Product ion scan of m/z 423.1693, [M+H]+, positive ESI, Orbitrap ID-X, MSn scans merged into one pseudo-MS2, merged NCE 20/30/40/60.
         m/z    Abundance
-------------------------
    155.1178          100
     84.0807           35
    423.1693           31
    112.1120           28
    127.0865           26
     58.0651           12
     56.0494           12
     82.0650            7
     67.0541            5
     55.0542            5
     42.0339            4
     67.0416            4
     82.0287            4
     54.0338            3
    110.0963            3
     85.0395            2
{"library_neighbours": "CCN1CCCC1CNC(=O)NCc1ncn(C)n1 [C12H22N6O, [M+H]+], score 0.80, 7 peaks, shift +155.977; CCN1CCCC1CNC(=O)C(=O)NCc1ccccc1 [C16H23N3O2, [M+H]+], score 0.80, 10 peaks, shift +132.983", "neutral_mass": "422.1624", "candidate_formulas": "C23H26F3O2P (-0.5 ppm), C19H26N4O5S (-0.9 ppm), C13H27N8O4PS (+1.6 ppm), C11H25ClF2N8O5 (+3.7 ppm), C16H24F6N2O4 (-4.7 ppm); 94 CHNOPSFCl formulas within 5 ppm", "formula": "C19H26N4O5S", "fragments": "155.1178 C8H15N2O+; 127.0865 C6H11N2O+; 112.1120 C7H14N+; 84.0807 C5H10N+; 82.0650 C5H8N+; 67.0541 C5H7+; 58.0651 C3H8N+; 56.0494 C3H6N+", "smiles": "C1CCC(CNC(=O)c2nc(CCS(=O)(=O)c3ccc(OC)cc3)no2)N1CC", "name": "N-[(1-ETHYLPYRROLIDIN-2-YL)METHYL]-3-[2-(4-METHOXYBENZENESULFONYL)ETHYL]-1,2,4-OXADIAZOLE-5-CARBOXAMIDE"}
